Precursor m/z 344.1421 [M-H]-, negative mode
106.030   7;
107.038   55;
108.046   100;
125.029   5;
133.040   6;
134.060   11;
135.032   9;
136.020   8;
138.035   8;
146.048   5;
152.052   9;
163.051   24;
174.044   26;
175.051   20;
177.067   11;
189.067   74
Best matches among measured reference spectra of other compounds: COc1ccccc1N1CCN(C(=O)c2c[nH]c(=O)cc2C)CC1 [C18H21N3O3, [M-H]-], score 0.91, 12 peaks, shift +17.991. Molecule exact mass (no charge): 345.1489. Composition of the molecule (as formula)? C18H20FN3O3. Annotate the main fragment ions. 189.067 C10H9N2O2-, 108.046 C6H6NO-, 107.038 C6H5NO-. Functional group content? amide, methoxy, aniline nitrogen, benzene ring, pyridine, piperazine, aryl fluoride. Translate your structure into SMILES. COc1cc(F)ccc1N1CCN(C(=O)c2c[nH]c(=O)cc2C)CC1. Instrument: Bruker timsTOF Pro 2. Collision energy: 60 eV. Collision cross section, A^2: 190.3.
